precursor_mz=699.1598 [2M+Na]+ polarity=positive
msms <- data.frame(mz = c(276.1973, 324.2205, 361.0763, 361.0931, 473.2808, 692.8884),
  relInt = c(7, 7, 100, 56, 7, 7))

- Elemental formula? C16H19ClN2O2S
- Which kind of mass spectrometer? Bruker timsTOF Pro 2
- CE: 60 eV
- Collision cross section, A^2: 267.3
